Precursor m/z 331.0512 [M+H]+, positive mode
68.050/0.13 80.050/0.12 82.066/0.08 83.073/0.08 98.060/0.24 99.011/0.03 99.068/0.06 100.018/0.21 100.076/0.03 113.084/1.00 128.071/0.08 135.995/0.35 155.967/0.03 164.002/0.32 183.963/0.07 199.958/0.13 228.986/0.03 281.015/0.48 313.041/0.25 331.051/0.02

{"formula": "C13H15ClN2O4S", "groups": "alcohol, methoxy, nitrile, sulfonamide, benzene ring, pyrrolidine, aryl chloride", "smiles": "COC1CC(CO)N(S(=O)(=O)c2ccc(C#N)cc2Cl)C1", "name": "3-chloro-4-{[(2S,4S)-2-(hydroxymethyl)-4-methoxypyrrolidin-1-yl]sulfonyl}benzonitrile", "instrument": "Bruker timsTOF Pro 2", "collision_energy": "stepped 20/40/60 eV", "ccs": "167.3"}
